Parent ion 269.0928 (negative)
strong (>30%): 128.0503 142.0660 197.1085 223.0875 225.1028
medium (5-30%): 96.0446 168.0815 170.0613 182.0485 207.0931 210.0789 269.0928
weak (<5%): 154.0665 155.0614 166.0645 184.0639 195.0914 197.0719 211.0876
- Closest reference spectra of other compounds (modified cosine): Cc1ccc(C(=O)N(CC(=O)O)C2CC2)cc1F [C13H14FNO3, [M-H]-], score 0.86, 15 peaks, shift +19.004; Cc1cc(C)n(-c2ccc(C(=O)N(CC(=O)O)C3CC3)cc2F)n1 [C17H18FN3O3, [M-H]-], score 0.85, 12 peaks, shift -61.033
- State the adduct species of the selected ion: [M-H]-
- Neutral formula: C15H14N2O3
- Best-matching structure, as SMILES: C=CCN(CC(=O)O)C(=O)c1ccc2ncccc2c1
- Instrument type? Bruker timsTOF Pro 2
- CE: 20 eV
- CCS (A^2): 241.4
